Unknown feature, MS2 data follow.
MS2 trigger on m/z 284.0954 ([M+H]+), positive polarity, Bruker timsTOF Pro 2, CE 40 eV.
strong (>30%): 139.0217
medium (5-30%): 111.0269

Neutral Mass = 283.0878
Precursor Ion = C13H18NO4S+
Fragments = 139.0217 C7H7OS+, 111.0269 C6H7S+
Formula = C13H17NO4S
Rdbe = 6
Groups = carboxylic acid, amide, morpholine, thiophene
Smiles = Cc1scc(C(=O)N2CCOCC2CC(=O)O)c1C
Name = 2-[4-(4,5-dimethylthiophene-3-carbonyl)morpholin-3-yl]acetic acid
